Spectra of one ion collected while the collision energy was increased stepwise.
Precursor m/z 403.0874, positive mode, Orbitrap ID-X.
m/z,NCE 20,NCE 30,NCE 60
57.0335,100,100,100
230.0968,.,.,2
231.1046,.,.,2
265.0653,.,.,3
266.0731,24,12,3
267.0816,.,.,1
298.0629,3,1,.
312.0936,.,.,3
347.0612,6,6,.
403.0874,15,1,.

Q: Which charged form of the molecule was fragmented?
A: [M+H]+
Q: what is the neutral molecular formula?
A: C20H19ClN2O3S
Q: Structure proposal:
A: C(C)C(=O)c1cc(-c2ccc(Cl)cc2)n(-c2ccc(S(N)(=O)=O)cc2)c1C
